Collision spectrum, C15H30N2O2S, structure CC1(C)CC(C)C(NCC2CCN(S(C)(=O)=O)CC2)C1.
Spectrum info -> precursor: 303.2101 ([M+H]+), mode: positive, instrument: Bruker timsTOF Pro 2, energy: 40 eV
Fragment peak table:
• 69.071:2 (C5H9+)
• 96.082:5 (C6H10N+)
• 97.089:5 (C6H11N+)
• 98.097:15 (C6H12N+)
• 108.012:5 (C2H6NO2S+)
• 122.028:2 (C3H8NO2S+)
• 176.075:100 (C7H14NO2S+)
CCS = 170.6
